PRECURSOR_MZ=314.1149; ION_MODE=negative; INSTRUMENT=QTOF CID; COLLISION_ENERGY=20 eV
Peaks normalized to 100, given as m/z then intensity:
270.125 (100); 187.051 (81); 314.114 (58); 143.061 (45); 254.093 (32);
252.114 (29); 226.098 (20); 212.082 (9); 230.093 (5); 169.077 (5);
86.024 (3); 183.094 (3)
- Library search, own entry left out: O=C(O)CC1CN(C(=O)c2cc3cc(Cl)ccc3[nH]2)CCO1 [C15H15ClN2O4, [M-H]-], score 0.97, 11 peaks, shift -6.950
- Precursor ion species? [M-H]-
- State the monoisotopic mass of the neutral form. 315.1219
- Formulas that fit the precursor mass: C16H17N3O4 (+0.9 ppm), C19H16F3N (-4.1 ppm), C14H16F3N3O2 (+8.6 ppm), C16H18ClN5 (-9.2 ppm); 44 CHNOPSFCl formulas within 10 ppm
- Formula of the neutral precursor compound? C16H17N3O4
- Which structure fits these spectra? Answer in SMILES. O=C(O)CC1CN(C(=O)c2cc(-c3ccccc3)[nH]n2)CCO1
- Compound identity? 2-[4-(5-phenyl-1H-pyrazole-3-carbonyl)morpholin-2-yl]acetic acid
